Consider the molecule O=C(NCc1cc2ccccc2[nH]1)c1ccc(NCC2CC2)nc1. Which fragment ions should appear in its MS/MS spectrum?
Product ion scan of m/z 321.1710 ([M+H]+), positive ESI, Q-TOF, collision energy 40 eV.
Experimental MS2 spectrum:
192.1138[0.621](C10H14N3O+) 184.1128[0.062] 150.0668[0.755](C7H8N3O+) 143.0734[0.092] 138.0665[0.553](C6H8N3O+) 133.0402[0.067](C7H5N2O+) 130.0656[1.000](C9H8N+) 121.0401[0.501](C6H5N2O+)
